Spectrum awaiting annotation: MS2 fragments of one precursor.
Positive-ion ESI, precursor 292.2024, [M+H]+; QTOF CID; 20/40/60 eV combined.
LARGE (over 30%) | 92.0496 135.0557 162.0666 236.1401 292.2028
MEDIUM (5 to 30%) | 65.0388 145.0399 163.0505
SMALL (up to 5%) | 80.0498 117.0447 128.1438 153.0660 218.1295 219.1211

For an [M+H]+ ion, the uncharged species has mass 292.2024 - 1.0073 = 291.1951 Da.
8 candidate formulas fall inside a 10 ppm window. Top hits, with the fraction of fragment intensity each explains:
C9H25N9S -0.8 ppm, 20%
C16H25N3O2 +1.5 ppm, 96%
C9H22FN9O +6.8 ppm, 7%
C14H24F3N3 +9.9 ppm, 5%
Note: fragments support C16H25N3O2 best. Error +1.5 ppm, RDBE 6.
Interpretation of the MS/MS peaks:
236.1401 C12H18N3O2+, loss of butene (C4H8)
163.0505 C8H7N2O2+, loss of C8H19N
162.0666 C8H8N3O+, loss of C8H18O
145.0399 C8H5N2O+, loss of C8H21NO
135.0557 C7H7N2O+, loss of C9H19NO
92.0496 C6H6N+, loss of C10H20N2O2
65.0388 C5H5+, loss of C11H21N3O2
Substructure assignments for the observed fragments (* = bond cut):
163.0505 *C(=O)c1cc(C)c(C(N)=O)cn1
135.0557 *c1cc(C)c(C(N)=O)cn1
92.0496 *c1cc(C)c(*)cn1
The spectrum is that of N2,N2-dibutyl-4-methylpyridine-2,5-dicarboxamide, C16H25N3O2, SMILES c1(C(N)=O)cnc(C(=O)N(CCCC)CCCC)cc1C.
